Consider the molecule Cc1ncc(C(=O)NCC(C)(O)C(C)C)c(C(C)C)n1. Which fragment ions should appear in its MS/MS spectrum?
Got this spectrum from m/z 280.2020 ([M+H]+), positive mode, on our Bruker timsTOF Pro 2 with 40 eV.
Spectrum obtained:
163.0871 (999), 145.0766 (81), 135.0926 (84), 122.0608 (329), 121.0769 (32), 96.0816 (79), 94.0659 (880), 67.0553 (32)
